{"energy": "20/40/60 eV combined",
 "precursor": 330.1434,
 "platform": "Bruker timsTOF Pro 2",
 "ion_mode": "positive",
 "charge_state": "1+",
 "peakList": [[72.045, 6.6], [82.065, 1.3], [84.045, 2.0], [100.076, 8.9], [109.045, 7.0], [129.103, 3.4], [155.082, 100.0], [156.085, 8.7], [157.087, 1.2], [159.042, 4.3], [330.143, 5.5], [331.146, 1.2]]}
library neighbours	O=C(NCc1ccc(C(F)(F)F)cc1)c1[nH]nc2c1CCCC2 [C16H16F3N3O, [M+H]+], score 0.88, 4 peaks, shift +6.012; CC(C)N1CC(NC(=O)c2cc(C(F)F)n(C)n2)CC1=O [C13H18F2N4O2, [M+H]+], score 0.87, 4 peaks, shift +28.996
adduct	[M+H]+
neutral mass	329.1351
candidate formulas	C10H24FN5O2S2 (+1.8 ppm), C15H18F3N3O2 (+3.1 ppm), C13H26F2NO2PS (-8.7 ppm); 48 CHNOPSFCl formulas within 10 ppm
formula	C15H18F3N3O2
fragments	159.042 C8H6F3+; 155.082 C7H11N2O2+; 129.103 C6H13N2O+; 100.076 C5H10NO+; 72.045 C3H6NO+
smiles	CCNC(=O)C1CN(C(=O)NC(c2ccccc2)C(F)(F)F)C1
